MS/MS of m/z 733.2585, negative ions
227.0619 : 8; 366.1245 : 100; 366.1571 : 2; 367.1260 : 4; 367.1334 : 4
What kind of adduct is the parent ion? [2M-H]-. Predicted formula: C20H18FN3O3. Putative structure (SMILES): O=C1CCCCC(C(=O)Nc2ccc3nc(-c4ccc(F)cc4)oc3c2)N1. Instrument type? Bruker timsTOF Pro 2. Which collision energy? stepped 20/40/60 eV. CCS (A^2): 276.9.
